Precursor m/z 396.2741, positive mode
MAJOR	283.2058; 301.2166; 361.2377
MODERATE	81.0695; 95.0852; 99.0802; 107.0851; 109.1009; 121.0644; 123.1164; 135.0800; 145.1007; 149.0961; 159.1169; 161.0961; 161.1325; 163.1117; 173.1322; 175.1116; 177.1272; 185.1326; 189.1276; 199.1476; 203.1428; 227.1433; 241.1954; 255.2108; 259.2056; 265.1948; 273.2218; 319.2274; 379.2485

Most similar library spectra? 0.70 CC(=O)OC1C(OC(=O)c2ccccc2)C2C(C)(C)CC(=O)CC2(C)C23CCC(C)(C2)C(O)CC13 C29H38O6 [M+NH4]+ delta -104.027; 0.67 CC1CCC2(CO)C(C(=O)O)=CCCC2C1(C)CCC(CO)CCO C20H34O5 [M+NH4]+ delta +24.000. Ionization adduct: [M+NH4]+. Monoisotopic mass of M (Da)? 378.2406. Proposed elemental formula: C22H34O5. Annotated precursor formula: C22H38NO5+. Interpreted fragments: 361.2377 C22H33O4+; 301.2166 C20H29O2+; 283.2058 C20H27O+. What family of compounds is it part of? Lipids and lipid-like molecules > Prenol lipids > Diterpenoids. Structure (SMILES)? CC(=O)OCC1=CC(=O)CC2C1(C)CCC(C)C2(C)CCC(C)CC(=O)O. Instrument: Orbitrap ID-X. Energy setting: NCE 30%.
